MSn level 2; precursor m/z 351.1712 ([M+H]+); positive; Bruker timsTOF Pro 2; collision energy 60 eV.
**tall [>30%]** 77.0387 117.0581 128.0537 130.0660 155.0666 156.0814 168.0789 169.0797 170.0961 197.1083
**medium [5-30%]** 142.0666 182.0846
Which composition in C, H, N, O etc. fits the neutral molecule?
C21H22N2O3
Best-matching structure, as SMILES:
OCCOc1ccccc1OCc1nn(-c2ccccc2)c2c1CCC2
Compound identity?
2-[2-({1-phenyl-1H,4H,5H,6H-cyclopenta[c]pyrazol-3-yl}methoxy)phenoxy]ethan-1-ol
